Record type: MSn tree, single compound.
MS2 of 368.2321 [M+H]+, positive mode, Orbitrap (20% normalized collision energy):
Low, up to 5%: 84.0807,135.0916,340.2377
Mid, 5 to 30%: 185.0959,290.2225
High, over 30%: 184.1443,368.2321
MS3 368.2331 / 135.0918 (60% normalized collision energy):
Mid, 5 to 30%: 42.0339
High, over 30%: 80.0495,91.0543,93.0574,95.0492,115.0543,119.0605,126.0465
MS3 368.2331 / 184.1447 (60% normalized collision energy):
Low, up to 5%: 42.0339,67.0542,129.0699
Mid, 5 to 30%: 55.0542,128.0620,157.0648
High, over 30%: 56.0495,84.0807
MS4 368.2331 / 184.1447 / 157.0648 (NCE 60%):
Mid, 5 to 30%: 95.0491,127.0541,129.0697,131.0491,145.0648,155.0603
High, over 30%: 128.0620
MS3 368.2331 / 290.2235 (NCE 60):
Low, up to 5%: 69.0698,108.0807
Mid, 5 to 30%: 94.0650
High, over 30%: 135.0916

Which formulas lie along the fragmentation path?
C22H30N3O2+, minus C14H19NO2 gives C8H11N2+
C22H30N3O2+, minus C13H12O gives C9H18N3O+
Question: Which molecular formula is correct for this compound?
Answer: C22H29N3O2
Question: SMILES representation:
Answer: O=C(C1CC12CCCc1ccccc12)N1CCCC(N2CCNCC2=O)C1
